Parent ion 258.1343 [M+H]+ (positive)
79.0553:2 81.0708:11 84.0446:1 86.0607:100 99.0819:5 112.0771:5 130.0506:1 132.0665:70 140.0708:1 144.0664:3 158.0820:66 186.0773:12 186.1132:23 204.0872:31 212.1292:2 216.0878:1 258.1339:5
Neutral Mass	257.1263
Formula	C12H19NO5
Smiles	CC(OCC1CC1)C(=O)N1CCOCC1C(=O)O
Instrument	Bruker timsTOF Pro 2
Collision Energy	stepped 20/40/60 eV
Ccs	155.4
